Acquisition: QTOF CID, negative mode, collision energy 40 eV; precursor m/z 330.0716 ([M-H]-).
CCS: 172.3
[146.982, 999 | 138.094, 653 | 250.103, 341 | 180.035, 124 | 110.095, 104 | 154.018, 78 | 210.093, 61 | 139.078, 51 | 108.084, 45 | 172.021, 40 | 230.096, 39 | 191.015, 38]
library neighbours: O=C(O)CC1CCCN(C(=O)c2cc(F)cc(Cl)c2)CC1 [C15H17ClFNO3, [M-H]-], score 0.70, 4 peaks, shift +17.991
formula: C15H16ClF2NO3
fragments: 250.103 C14H14F2NO-; 146.982 C6H2ClF2-
groups: carboxylic acid; amide; benzene ring; aryl fluoride; aryl chloride
name: 2-[1-(2-chloro-4,5-difluorobenzoyl)azepan-4-yl]acetic acid
smiles: O=C(O)CC1CCCN(C(=O)c2cc(F)c(F)cc2Cl)CC1
